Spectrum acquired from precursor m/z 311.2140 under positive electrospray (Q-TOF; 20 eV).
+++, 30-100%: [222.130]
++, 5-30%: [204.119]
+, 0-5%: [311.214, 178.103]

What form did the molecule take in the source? [M+H]+
Which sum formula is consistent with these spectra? C17H27FN2O2
Which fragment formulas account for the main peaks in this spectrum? 222.130 C13H17FNO+, 204.119 C13H15FN+
Assigned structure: CCC(CO)NC(C)c1cc(F)ccc1N1CCC(O)CC1
